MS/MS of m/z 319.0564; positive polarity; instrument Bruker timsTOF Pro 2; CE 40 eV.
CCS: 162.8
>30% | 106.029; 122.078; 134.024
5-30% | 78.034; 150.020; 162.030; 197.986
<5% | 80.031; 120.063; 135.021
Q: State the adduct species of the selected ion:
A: [M+H]+
Q: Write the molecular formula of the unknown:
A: C12H12F2N2O4S
Q: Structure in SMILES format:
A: O=c1[nH]c2ccc(S(=O)(=O)N3CCCC3C(F)F)cc2o1
